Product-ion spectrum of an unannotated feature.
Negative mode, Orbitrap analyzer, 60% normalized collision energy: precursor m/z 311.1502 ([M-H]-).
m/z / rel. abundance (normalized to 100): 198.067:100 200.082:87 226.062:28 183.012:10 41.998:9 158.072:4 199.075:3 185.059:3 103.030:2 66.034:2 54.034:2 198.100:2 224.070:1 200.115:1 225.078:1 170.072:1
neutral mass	312.1586
precursor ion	C17H19N4O2-
fragments	226.062 C12H8N3O2-, 200.082 C11H10N3O-, 198.067 C11H8N3O-, 158.072 C9H8N3-, 41.998 CNO-
diagnostic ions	41.998 = cyanate
formula	C17H20N4O2
rdbe	10
groups	amide; pyridine; pyrimidine
smiles	Cc1nc(-c2cccnc2)[nH]c(=O)c1CC(=O)NC(C)C1CC1
